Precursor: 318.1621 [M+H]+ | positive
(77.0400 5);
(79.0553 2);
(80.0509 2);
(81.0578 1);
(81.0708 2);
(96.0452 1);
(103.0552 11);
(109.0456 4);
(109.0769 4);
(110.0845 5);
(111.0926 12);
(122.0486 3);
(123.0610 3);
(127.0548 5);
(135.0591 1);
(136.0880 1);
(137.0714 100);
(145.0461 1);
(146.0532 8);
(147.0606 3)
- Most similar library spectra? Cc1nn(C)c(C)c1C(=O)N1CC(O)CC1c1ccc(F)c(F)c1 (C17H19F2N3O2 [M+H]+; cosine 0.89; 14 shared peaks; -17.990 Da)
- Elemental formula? C17H20FN3O2
- Give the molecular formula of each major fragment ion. 146.0532 C10H7F+, 137.0714 C7H9N2O+, 111.0926 C6H11N2+
- Translate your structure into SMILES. Cc1nn(C)c(C)c1C(=O)N1CC(O)CC1c1ccc(F)cc1
- Which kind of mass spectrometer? Bruker timsTOF Pro 2
- CE: 60 eV
- CCS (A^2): 171.9
